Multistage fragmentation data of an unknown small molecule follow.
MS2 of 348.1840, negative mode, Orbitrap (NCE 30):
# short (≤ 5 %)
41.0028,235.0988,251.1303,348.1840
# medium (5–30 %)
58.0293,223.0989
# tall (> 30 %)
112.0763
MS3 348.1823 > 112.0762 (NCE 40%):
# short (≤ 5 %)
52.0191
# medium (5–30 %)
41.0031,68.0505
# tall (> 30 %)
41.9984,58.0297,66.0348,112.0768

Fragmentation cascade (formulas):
C20H22N5O- -(C14H12N4)-> C6H10NO-
ADDUCT	[M-H]-
FORMULA	C20H23N5O
NAME	N-(CYCLOPROPYLMETHYL)-3-{[2-(4-METHYLPHENYL)IMIDAZO[1,2-A]PYRAZIN-3-YL]AMINO}PROPANAMIDE
SMILES	C(CNc1c(-c2ccc(C)cc2)nc2cnccn12)C(=O)NCC1CC1
